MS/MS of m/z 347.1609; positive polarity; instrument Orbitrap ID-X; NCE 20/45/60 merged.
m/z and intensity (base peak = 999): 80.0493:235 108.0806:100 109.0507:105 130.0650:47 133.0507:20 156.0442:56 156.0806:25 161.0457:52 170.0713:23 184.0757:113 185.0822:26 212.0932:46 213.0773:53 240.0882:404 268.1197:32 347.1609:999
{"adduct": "[M+H]+", "formula": "C19H18N6O", "smiles": "CC1=C(C(=O)Nc2ccccc2C)C(c2cccnc2)n2ncnc2N1"}
